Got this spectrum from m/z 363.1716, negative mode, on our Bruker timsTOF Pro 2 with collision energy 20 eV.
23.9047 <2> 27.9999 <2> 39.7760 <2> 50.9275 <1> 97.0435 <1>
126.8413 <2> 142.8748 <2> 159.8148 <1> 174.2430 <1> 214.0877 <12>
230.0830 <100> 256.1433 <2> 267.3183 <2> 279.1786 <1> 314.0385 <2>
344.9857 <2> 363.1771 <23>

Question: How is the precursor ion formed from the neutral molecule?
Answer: [M-H]-
Question: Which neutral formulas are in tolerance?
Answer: C15H29F4O3P (-0.5 ppm), C22H24N2O3 (+0.5 ppm), C12H22F2N8O3 (+1.6 ppm), C14H28F4N2O2S (-5.2 ppm), C12H22F6N6 (-5.9 ppm); 59 CHNOPSFCl formulas within 10 ppm
Question: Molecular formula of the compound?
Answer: C22H24N2O3
Question: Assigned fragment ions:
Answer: 230.0830 C13H12NO3-, 214.0877 C13H12NO2-
Question: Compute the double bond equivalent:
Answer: 12
Question: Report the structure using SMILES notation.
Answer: Cc1cccc(N2CC(C(=O)NC3c4ccccc4CC3O)CC2=O)c1C
